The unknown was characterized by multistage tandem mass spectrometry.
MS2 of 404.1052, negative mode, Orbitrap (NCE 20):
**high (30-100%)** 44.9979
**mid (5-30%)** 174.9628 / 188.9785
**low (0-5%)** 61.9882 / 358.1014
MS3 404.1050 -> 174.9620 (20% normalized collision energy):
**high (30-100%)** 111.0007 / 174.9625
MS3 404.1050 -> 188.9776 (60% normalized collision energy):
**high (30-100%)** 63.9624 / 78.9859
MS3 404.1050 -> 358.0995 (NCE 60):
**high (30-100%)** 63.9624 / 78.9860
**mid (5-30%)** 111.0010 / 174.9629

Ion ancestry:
C16H23ClN3O5S- -(C10H19N3O3)-> C6H4ClO2S-
C16H23ClN3O5S- -(C9H17N3O3)-> C7H6ClO2S-
C16H23ClN3O5S- -(CH2O2)-> C15H21ClN3O3S-
{"adduct": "[M+HCOO]-", "formula": "C15H22ClN3O3S", "smiles": "CCN1CCN(C(=O)NCCS(=O)(=O)c2ccc(Cl)cc2)CC1"}
